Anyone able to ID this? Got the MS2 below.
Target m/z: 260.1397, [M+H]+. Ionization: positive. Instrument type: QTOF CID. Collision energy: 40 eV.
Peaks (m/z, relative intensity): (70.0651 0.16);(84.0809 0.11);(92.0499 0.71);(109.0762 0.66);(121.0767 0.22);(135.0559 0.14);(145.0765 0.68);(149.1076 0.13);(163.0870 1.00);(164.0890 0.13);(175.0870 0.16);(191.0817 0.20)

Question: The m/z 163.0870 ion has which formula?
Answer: C9H11N2O+
Question: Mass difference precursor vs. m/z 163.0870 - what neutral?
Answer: C5H7NO
Question: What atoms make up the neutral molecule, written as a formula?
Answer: C14H17N3O2
Question: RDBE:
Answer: 8
Question: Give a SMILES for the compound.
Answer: Cc1cccc(NC(=O)C2CC(=O)N(C3CC3)C2)n1
